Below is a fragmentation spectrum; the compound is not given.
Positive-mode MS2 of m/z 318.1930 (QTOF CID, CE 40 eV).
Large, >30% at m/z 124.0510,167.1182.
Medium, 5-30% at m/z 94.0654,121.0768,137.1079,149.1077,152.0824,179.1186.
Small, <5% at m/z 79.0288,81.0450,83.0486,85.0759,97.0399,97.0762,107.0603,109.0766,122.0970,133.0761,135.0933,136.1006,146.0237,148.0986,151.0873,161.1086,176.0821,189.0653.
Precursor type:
[M+H]+
Annotation, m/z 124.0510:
C5H6N3O+
How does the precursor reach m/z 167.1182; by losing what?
C7H9N3O
What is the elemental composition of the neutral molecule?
C16H23N5O2
RDBE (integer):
8
Substructure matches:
aniline nitrogen, pyrazole, pyrimidine
SMILES:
CCOc1cc(NCC2CCOC2c2ccnn2CC)ncn1
